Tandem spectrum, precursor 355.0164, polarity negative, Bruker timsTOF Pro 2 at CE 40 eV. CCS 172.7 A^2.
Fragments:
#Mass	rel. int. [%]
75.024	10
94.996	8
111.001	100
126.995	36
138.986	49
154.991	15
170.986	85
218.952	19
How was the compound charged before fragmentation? [M-H]-
So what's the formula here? C14H13ClN2O5S
Groups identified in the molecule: carboxylic acid, aniline nitrogen, sulfonamide, benzene ring, aryl chloride
Structure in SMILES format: Cc1noc(C2CC2)c1NS(=O)(=O)c1ccc(C(=O)O)c(Cl)c1
